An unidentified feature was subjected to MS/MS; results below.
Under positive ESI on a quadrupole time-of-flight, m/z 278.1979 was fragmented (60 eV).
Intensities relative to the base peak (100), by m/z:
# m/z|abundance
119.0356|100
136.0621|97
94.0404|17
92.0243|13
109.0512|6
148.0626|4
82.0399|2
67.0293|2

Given [M+H]+, one obtains M = 278.1979 - 1.0073 = 277.1906 Da.
Exam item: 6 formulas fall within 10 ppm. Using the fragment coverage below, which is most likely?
C14H23N5O +1.3 ppm, 100%
C12H28N3O2P -4.7 ppm, 86%
C13H28ClN3O -5.3 ppm, 86%
C13H27NO5 +6.1 ppm, 85%
Looks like C14H23N5O is the answer: fragments fit, +1.3 ppm, RDBE 6.
Fragment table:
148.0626 C6H6N5+, loss of C8H18O
136.0621 C5H6N5+, loss of C9H18O; protonated adenine
119.0356 C5H3N4+, loss of C9H21NO
Match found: C14H23N5O / n1cnc(NC(C)C)c2ncn(CC(O)(CC)CC)c12
